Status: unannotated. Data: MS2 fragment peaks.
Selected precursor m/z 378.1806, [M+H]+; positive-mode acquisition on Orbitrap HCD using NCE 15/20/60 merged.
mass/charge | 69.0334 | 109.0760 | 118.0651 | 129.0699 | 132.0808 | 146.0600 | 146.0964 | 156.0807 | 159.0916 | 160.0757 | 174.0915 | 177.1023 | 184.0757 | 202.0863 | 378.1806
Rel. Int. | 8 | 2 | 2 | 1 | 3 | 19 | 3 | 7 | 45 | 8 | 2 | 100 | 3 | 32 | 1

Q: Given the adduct [M+H]+, what is the neutral mass? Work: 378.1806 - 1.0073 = 377.1733 Da.
Formula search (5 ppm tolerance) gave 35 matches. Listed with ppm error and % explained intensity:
C17H24ClN7O +0.6 ppm, 100%
C16H24N7O2P +1.1 ppm, 100%
C22H23N3O3 -1.6 ppm, 100%
C15H20FN9O2 +2.5 ppm, 100%
C19H24FN3O4 -4.7 ppm, 100%
Parsimony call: C22H23N3O3 (-1.6 ppm, RDBE 13) beats C17H24ClN7O, which covers the fragments equally but needs more heteroatom kinds.
Explained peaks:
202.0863 C12H12NO2+, loss of C10H12N2O
177.1023 C10H13N2O+, loss of C12H11NO2
160.0757 C10H10NO+, loss of C12H14N2O2
159.0916 C10H11N2+, loss of C12H13NO3
156.0807 C11H10N+, loss of C11H14N2O3
146.0600 C9H8NO+, loss of C13H16N2O2
132.0808 C9H10N+, loss of C13H14N2O3
69.0334 C4H5O+, loss of C18H19N3O2
Possible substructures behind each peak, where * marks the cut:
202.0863 *C(=O)CCCc1ccc2c(c1)CC(=O)N2
177.1023 *Nc1ccccc1N1CCCC1=O
146.0600 *Cc1ccc2c(c1)CC(=O)N2
Structure: O=C1Cc2cc(CCCC(=O)Nc3ccccc3N3CCCC3=O)ccc2N1 (C22H23N3O3).
